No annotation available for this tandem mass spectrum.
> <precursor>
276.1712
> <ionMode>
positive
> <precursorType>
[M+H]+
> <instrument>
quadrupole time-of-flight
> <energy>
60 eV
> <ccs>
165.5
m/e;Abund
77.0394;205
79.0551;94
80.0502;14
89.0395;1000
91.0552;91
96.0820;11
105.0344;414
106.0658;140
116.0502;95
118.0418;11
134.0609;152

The [M+H]+ assignment implies a neutral mass of 276.1712 - 1.0073 = 275.1639 Da.
Accurate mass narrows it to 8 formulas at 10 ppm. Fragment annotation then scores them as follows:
C8H21N9S -0.5 ppm, 25%
C15H21N3O2 +2.0 ppm, 100%
C10H22ClN7 +5.1 ppm, 31%
Consensus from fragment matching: C15H21N3O2 (+2.0 ppm error, RDBE 7).
So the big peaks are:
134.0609 C8H8NO+, loss of C7H14N2O
106.0658 C7H8N+, loss of C8H14N2O2
105.0344 C7H5O+, loss of C8H17N3O; benzoyl
89.0395 C7H5+, loss of C8H17N3O2
77.0394 C6H5+, loss of C9H17N3O2; phenyl
Assign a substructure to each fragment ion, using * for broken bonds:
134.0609 *C(=O)c1ccc(CN)cc1
106.0658 *c1ccc(CN)cc1
105.0344 *C(=O)c1ccc(*)cc1
89.0395 *Cc1ccc(*)cc1
Final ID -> NCc1ccc(C(=O)N2CCCC(CC(N)=O)C2)cc1 | C15H21N3O2
